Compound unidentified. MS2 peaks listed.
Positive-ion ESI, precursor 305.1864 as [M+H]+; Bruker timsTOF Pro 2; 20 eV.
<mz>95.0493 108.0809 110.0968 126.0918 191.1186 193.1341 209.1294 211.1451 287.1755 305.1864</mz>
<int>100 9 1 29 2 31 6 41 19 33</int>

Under [M+H]+, neutral M equals 305.1864 - 1.0073 = 304.1791 Da.
15 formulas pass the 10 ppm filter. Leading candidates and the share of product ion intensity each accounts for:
C10H24N8OS -0.8 ppm, 99%
C17H24N2O3 +1.4 ppm, 100%
C11H25N6O2P +4.8 ppm, 99%
C10H21FN8O2 +6.5 ppm, 100%
Fragment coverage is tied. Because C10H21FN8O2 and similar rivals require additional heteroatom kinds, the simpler C17H24N2O3 is chosen (+1.4 ppm; RDBE 7).
Breaking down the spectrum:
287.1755 C17H23N2O2+, loss of water (H2O)
211.1451 C11H19N2O2+, loss of C6H6O
209.1294 C11H17N2O2+, loss of C6H8O
193.1341 C11H17N2O+, loss of C6H8O2
126.0918 C7H12NO+, loss of C10H13NO2
108.0809 C7H10N+, loss of C10H15NO3
95.0493 C6H7O+, loss of C11H18N2O2
Solution: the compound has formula C17H24N2O3 and SMILES Cc1ccc(CN(C(=O)CN2CC(O)C3(CC3)C2)C2CC2)o1.
